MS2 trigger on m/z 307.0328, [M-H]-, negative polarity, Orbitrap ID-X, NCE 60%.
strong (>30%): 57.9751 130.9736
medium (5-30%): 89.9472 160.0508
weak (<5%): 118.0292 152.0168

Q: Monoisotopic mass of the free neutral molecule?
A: 308.0402
Q: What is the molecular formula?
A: C12H12N4O2S2
Q: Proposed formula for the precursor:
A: C12H11N4O2S2-
Q: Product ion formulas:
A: 152.0168 C7H6NOS-, 57.9751 CNS-
Q: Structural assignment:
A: Cc1nnc(SCC(=O)Nc2oc(C)c(C)c2C#N)s1
